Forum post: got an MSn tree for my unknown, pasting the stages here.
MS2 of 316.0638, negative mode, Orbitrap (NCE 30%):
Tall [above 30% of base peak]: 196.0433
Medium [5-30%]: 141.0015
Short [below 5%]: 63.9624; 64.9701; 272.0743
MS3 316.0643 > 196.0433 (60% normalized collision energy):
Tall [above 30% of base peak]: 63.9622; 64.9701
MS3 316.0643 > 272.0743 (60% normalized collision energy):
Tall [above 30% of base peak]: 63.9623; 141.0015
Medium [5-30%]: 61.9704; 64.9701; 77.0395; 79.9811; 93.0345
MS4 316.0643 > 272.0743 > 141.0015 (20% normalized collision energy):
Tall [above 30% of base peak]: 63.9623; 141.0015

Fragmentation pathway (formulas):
C16H14NO4S- -(C7H4O2)-> C9H10NO2S-
C16H14NO4S- -(CO2)-> C15H14NO2S- -(C9H9N)-> C6H5O2S-
ADDUCT	[M-H]-
FORMULA	C16H15NO4S
CLASS	Tetrahydroisoquinolines
SMILES	c1c(C(=O)O)cccc1S(=O)(=O)N1CCc2ccccc2C1
